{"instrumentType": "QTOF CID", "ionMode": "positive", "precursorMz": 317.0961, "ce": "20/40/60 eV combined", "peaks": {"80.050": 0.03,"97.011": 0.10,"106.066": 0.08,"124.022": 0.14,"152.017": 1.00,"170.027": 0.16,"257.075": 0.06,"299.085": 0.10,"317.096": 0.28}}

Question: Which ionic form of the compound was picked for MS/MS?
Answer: [M+H]+
Question: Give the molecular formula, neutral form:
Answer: C16H16N2O3S
Question: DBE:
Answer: 10
Question: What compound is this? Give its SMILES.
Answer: O=C(O)CCc1ccc(NC(=O)c2csc(C3CC3)n2)cc1
